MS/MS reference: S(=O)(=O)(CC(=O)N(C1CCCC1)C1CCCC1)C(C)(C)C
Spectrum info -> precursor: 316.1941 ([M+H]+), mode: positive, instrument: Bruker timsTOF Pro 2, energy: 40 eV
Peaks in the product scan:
MINOR (<5%): [60.0447 105.9963 110.0963 [C7H12N+] 196.1699 [C12H22NO+]]
MODERATE (5-30%): [69.0699 [C5H9+] 84.0809 [C5H10N+] 112.0760 [C6H10NO+] 126.0919 [C7H12NO+] 127.0992 [C7H13NO+] 174.0587 [C7H12NO2S+]]
MAJOR (>30%): [128.1076 [C7H14NO+]]
CCS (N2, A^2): 174.2
